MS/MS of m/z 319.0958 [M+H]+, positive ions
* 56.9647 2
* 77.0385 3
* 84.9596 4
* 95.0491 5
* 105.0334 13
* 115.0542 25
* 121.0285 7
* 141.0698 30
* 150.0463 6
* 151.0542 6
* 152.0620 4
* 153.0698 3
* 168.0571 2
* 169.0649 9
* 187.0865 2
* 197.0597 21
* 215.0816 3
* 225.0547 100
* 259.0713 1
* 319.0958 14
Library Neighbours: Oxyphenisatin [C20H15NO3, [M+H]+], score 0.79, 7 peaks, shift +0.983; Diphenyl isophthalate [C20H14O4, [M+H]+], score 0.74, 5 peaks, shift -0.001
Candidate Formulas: C20H14O4 (-2.2 ppm), C10H18ClF3N4S (-2.4 ppm), C11H13F3N6S (+3.4 ppm); 34 CHNOPSFCl formulas within 5 ppm
Formula: C20H14O4
Diagnostic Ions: 105.0334 = benzoyl, 77.0385 = phenyl
Class: Benzofurans / Benzofuranones
Groups: lactone, phenol, benzene ring
Name: phenolphthalein
Smiles: O=C1OC(c2ccc(O)cc2)(c2ccc(O)cc2)c2ccccc21
Instrument: Orbitrap ID-X, MSn scans merged into one pseudo-MS2
Collision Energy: merged NCE 20/30/40/60
